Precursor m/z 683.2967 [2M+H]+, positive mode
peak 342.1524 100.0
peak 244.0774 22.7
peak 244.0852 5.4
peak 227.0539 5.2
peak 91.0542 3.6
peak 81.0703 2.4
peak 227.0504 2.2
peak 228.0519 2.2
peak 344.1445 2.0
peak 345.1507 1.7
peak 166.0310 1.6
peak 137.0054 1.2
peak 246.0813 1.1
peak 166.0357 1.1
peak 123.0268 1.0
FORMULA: C20H23NO2S
DIAGNOSTIC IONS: 91.0542 = benzyl/tropylium
NAME: 4-(benzylsulfanyl)-N-(4-hydroxycyclohexyl)benzamide
SMILES: O=C(NC1CCC(O)CC1)c1ccc(SCc2ccccc2)cc1
INSTRUMENT: Bruker timsTOF Pro 2
COLLISION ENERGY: stepped 20/40/60 eV
CCS: 266.8
